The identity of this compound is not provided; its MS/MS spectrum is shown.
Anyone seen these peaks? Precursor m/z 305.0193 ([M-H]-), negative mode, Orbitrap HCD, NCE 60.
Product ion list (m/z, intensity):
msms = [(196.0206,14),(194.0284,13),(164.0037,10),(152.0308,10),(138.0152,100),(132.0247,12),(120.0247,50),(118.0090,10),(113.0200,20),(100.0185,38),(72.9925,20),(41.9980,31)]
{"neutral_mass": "306.0275", "formula": "C14H8F2N2O2S", "rdbe": "11", "smiles": "O=C(Nc1cc(-c2ccsc2)no1)c1ccc(F)c(F)c1"}
